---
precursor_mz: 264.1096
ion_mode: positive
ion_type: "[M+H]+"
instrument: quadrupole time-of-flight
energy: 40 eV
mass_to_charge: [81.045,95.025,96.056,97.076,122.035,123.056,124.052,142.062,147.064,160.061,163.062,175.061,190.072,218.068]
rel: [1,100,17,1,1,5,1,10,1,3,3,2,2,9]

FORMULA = C11H13N5O3
SMILES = CCn1nccc1C(=O)Nc1cnn(CC(=O)O)c1
